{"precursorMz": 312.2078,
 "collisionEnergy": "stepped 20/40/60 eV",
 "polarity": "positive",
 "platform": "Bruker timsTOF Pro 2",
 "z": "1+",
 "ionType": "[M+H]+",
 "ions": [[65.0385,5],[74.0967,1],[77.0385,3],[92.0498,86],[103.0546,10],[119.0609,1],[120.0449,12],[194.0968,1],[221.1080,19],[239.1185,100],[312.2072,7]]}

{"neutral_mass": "311.1998", "precursor_ion": "C19H26N3O+", "neutral_losses": "C4H11N (diethylamine) to 239.1185", "formula": "C19H25N3O", "rdbe": "9", "smiles": "CCN(CC)C(CNC(=O)c1cccc(C)n1)c1ccccc1"}
